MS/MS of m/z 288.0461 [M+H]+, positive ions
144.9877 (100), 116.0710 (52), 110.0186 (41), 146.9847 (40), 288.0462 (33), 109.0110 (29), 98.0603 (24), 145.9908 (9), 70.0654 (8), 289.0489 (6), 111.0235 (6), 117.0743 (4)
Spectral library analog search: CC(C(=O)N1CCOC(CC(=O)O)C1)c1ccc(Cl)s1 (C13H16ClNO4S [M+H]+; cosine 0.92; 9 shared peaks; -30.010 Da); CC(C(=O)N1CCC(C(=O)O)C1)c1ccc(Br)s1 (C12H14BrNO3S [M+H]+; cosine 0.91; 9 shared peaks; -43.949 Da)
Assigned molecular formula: C12H14ClNO3S
Any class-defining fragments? 70.0654 = pyrrolinium (proline/pyrrolidine immonium)
Which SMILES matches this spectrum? CC(C(=O)N1CCC(C(=O)O)C1)c1ccc(Cl)s1
Which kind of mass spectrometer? Bruker timsTOF Pro 2
CE: stepped 20/40/60 eV
Collision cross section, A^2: 160.7
